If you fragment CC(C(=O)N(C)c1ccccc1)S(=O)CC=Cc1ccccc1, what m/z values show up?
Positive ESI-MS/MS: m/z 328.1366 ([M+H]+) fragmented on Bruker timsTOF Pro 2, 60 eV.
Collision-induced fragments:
91.0548	56
115.0546	100
117.0703	69
